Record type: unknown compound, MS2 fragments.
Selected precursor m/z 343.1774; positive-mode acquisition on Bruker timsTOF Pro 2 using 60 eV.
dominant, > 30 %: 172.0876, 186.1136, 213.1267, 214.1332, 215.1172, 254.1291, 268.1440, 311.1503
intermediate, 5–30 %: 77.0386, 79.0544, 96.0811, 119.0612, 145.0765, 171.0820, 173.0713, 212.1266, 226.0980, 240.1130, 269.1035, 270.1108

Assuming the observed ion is [M+H]+, M is 343.1774 - 1.0073 = 342.1701 Da.
My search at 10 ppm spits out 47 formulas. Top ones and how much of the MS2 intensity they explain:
C18H22N4O3 +2.7 ppm, 100%
C12H23N8O2P +5.7 ppm, 97%
C11H19FN10O2 +7.2 ppm, 100%
Candidate C18H22N4O3 preferred (+2.7 ppm, RDBE 10); candidates such as C11H19FN10O2 achieve the same coverage only with more heteroatom kinds.
Here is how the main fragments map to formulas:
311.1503 C17H19N4O2+, loss of methanol (CH4O)
268.1440 C16H18N3O+, loss of C2H5NO2
254.1291 C15H16N3O+, loss of C3H7NO2
214.1332 C13H16N3+, loss of C5H7NO3
172.0876 C10H10N3+, loss of C8H13NO3
Answer: methyl N-{2-[(4-{5H,6H,7H,8H-imidazo[1,5-a]pyridin-3-yl}phenyl)carbamoyl]ethyl}carbamate; C18H22N4O3; COC(=O)NCCC(=O)Nc1ccc(-c2ncc3n2CCCC3)cc1
